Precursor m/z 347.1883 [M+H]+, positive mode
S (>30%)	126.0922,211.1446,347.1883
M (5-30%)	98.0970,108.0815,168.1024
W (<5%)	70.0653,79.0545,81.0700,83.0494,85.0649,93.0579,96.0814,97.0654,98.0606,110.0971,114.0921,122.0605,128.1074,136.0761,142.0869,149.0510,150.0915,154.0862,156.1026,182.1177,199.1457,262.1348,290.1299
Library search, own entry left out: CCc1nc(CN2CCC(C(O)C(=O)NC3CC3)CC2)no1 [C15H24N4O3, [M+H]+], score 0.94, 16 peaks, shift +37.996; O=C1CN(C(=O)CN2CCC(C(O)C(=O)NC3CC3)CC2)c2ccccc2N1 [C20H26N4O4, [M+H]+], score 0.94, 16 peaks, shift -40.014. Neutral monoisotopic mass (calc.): 346.1805. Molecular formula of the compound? C18H23FN4O2. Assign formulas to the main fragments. 211.1446 C11H19N2O2+; 168.1024 C9H14NO2+; 126.0922 C7H12NO+; 98.0970 C6H12N+; 70.0653 C4H8N+. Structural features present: amide; alcohol; tertiary amine; benzene ring; piperidine; imidazole; aryl fluoride. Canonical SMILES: O=C(NC1CC1)C(O)C1CCN(Cc2nc3c(F)cccc3[nH]2)CC1. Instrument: Bruker timsTOF Pro 2. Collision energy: stepped 20/40/60 eV. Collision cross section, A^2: 181.0.
